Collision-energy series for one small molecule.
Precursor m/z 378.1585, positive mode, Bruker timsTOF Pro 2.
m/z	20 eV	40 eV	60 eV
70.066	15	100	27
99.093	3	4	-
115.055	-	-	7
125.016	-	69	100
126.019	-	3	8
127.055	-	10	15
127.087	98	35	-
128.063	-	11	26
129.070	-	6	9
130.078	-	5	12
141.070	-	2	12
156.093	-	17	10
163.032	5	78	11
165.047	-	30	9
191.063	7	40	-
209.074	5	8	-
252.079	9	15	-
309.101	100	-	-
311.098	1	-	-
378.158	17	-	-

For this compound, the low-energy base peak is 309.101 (C15H18ClN2O3+) and the high-energy base peak is 125.016 (C7H6Cl+).
1. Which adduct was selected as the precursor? [M+H]+
2. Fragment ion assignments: 309.101 C15H18ClN2O3+, 252.079 C13H15ClNO2+, 191.063 C12H12Cl+, 165.047 C10H10Cl+, 163.032 C10H8Cl+, 156.093 C12H12+, 141.070 C11H9+, 130.078 C10H10+
3. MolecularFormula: C19H24ClN3O3
4. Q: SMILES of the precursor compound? N1(C2CC2)CN(C(=O)NCC2(c3cccc(Cl)c3)CCOCC2)CC1=O
